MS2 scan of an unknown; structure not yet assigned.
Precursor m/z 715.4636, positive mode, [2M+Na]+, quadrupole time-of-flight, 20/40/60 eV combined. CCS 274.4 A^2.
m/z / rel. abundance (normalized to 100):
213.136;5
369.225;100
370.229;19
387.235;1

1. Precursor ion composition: C38H60N8NaO4+
2. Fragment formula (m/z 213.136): C12H18N2Na+
3. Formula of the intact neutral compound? C19H30N4O2
4. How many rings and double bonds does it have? 7
5. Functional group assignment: tertiary amine; aniline nitrogen; urea; benzene ring; piperidine; morpholine
6. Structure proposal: c1(N(C)C2CCN(C(=O)NCC3CN(C)CCO3)CC2)ccccc1
7. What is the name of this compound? 4-[methyl(phenyl)amino]-N-[(4-methylmorpholin-2-yl)methyl]piperidine-1-carboxamide
